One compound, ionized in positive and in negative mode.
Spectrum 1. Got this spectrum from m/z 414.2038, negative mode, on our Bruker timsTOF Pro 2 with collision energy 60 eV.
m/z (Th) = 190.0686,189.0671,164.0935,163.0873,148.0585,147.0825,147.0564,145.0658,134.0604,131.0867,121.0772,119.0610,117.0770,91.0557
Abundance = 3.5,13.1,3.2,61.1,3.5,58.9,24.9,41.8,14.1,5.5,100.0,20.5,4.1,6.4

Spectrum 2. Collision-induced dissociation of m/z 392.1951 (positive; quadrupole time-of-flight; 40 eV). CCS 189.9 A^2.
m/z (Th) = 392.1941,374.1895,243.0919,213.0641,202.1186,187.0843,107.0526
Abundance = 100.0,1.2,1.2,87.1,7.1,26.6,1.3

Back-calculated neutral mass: 369.2056 from 414.2038 as [M+HCOO]-, 369.2059 from 392.1951 as [M+Na]+.
{"formula": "C21H27N3O3", "fragments": "from the [M+Na]+ precursor, 213.0641 C10H10N2NaO2+, 187.0843 C9H12N2NaO+", "smiles": "CC(=O)Nc1cccc(CNC(=O)NCC(CO)Cc2ccc(C)cc2)c1", "name": "N-(3-{[({3-hydroxy-2-[(4-methylphenyl)methyl]propyl}carbamoyl)amino]methyl}phenyl)acetamide"}
